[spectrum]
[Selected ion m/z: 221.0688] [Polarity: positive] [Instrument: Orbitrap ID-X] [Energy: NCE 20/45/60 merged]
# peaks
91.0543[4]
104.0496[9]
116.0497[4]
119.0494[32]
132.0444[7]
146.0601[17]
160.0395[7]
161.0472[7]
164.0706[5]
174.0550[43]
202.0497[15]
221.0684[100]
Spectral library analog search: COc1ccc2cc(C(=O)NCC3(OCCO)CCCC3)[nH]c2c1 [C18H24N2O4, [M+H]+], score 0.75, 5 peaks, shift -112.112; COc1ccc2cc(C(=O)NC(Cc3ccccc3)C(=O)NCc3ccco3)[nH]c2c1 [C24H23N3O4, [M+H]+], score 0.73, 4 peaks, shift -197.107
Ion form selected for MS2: [M]+
Which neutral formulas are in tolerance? C11H11NO4 (+2.4 ppm), C8H12FNO5 (-2.7 ppm), C9H13F2NOS (+3.4 ppm), C12H7N5 (-3.6 ppm)
Give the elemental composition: C11H11NO4
Give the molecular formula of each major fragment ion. 202.0497 C11H8NO3+; 174.0550 C10H8NO2+; 146.0601 C9H8NO+
RDB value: 7
SMILES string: COc1cc(OC)c2[nH]c(C(=O)O)cc2c1
